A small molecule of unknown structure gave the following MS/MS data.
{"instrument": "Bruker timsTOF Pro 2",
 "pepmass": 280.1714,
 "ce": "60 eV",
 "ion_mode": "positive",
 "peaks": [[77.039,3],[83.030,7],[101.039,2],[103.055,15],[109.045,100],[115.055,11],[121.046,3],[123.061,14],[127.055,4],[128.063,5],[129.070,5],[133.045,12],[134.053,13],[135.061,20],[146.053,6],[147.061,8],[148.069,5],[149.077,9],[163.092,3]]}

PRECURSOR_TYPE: [M+H]+
Neutral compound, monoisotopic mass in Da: 279.1635
Any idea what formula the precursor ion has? C16H23FNO2+
Annotate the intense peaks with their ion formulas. 135.061 C9H8F+, 134.053 C9H7F+, 133.045 C9H6F+, 123.061 C8H8F+, 109.045 C7H6F+
Looking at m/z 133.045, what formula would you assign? C9H6F+
Provide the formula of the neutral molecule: C16H22FNO2
Structure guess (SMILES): CC(C)(O)C(=O)N1CCCC(c2ccc(F)cc2)CC1
